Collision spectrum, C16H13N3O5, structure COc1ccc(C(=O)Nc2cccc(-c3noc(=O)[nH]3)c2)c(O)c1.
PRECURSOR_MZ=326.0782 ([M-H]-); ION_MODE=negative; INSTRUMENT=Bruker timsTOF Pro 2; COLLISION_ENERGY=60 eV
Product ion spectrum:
Product m/z|Height|Ion
90.0359|31|C6H4N-
91.0195|7|C6H3O-
91.0304|11|
104.0377|5|
105.0219|9|C6H3NO-
117.0447|2|C7H5N2-
131.0492|11|
132.0573|100|C7H6N3-
133.0171|14|C7H3NO2-
133.0406|3|C7H5N2O-
135.0109|3|
148.0405|5|C8H6NO2-
176.0472|7|C8H6N3O2-
